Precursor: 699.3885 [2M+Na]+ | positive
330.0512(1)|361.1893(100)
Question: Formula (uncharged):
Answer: C21H26N2O2
Question: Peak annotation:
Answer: 361.1893 C21H26N2NaO2+
Question: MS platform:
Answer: Bruker timsTOF Pro 2
Question: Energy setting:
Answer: 20 eV
Question: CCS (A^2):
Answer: 255.9
